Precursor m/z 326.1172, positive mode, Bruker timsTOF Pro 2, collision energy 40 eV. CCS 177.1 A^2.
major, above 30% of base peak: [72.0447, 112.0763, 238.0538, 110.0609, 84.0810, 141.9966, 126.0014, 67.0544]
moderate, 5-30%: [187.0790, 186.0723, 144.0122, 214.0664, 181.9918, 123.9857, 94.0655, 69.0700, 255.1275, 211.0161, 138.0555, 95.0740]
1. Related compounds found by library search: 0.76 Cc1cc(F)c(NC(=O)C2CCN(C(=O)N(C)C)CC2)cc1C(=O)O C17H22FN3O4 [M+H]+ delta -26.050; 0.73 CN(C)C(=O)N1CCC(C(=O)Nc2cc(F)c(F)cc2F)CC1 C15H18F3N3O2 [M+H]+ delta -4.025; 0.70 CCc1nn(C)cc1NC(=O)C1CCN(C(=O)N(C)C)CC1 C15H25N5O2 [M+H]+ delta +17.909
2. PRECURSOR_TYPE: [M+H]+
3. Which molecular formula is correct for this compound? C14H19N3O4S
4. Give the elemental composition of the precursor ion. C14H20N3O4S+
5. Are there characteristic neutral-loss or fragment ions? 84.0810 = tetrahydropyridinium (piperidine type)
6. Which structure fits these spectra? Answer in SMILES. CN(C)C(=O)N1CCC(C(=O)Nc2cc(C(=O)O)cs2)CC1
